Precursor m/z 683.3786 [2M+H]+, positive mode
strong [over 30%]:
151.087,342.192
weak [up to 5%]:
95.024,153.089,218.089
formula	C18H23N5O2
precursor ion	C36H47N10O4+
fragments	342.192 C18H24N5O2+, 151.087 C8H11N2O+
groups	amide; pyridine; piperazine; pyrazole
smiles	C1CN(C(=O)c2cccnc2)CCN1C(=O)c1cnn(CC(C)C)c1
instrument	Bruker timsTOF Pro 2
collision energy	40 eV
ccs	260.7
